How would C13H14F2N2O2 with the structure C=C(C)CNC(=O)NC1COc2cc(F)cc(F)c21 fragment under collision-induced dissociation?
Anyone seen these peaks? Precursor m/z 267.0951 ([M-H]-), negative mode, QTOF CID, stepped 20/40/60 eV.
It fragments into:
(142.024, 32) / (169.034, 30) / (224.088, 100)
CCS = 156.7
